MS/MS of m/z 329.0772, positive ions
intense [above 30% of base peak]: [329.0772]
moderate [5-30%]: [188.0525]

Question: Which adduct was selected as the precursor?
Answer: [M+H]+
Question: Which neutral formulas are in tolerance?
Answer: C16H18ClFO2S (-0.3 ppm), C17H16N2OS2 (-1.5 ppm), C17H8N6O2 (-2.9 ppm), C12H16F3O5P (+3.6 ppm), C15H17ClO6 (-4.4 ppm); 47 CHNOPSFCl formulas within 5 ppm
Question: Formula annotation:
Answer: C17H16N2OS2
Question: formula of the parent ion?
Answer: C17H17N2OS2+
Question: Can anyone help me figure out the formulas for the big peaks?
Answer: 188.0525 C11H10NS+
Question: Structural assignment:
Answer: Cc1nc(-c2ccccc2)sc1CNC(=O)Cc1cccs1
Question: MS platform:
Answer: Orbitrap ID-X
Question: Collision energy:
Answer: NCE 20
